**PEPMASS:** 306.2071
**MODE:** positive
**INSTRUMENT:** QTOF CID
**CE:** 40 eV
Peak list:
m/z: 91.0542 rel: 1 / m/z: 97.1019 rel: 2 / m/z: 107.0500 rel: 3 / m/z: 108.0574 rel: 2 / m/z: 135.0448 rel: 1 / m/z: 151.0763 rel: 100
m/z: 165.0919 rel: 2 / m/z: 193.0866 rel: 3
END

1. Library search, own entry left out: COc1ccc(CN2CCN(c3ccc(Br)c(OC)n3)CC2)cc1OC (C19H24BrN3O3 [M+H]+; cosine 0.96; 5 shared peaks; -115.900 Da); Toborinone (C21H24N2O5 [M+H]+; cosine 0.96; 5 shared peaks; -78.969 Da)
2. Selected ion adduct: [M+H]+
3. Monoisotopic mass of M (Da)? 305.1991
4. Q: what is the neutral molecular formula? C18H27NO3
5. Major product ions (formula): 151.0763 C9H11O2+, 107.0500 C7H7O+
6. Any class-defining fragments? 107.0500 = hydroxybenzyl
7. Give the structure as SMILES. COc1ccc(CCC(=O)NC2CCCCCC2)cc1OC
